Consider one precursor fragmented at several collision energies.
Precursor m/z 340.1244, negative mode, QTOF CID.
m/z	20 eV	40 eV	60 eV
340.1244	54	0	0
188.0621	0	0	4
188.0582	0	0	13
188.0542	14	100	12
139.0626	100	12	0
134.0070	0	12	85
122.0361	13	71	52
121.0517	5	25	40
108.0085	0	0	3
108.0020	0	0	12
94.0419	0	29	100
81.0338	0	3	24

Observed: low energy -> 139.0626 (C5H7N4O-) base peak; high energy -> 94.0419 (C4H4N3-) base peak.
ADDUCT: [M-H]-
FRAGMENTS: 188.0542 C11H10NS-; 139.0626 C5H7N4O-; 134.0070 C7H4NS-; 122.0361 C5H4N3O-; 121.0517 C5H5N4-; 94.0419 C4H4N3-; 81.0338 C5H5O-
FORMULA: C17H19N5OS
NAME: 1-[3-(1,3-benzothiazol-2-yl)piperidin-1-yl]-3-(4H-1,2,4-triazol-3-yl)propan-1-one
SMILES: c1ccc2nc(C3CCCN(C(=O)CCc4nnc[nH]4)C3)sc2c1
